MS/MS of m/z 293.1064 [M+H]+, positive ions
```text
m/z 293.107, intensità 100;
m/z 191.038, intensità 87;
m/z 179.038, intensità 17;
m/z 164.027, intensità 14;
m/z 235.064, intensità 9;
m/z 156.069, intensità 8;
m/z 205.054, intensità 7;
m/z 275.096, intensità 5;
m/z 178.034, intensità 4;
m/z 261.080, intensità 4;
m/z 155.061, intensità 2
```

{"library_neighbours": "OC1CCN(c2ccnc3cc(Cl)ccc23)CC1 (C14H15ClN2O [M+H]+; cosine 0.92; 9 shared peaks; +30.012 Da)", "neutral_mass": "292.0979", "formula": "C15H17ClN2O2", "smiles": "OCC1CN(c2ccnc3ccc(Cl)cc23)CCC1O", "name": "1-(6-chloroquinolin-4-yl)-3-(hydroxymethyl)piperidin-4-ol", "instrument": "Bruker timsTOF Pro 2", "collision_energy": "40 eV", "ccs": "165.5"}
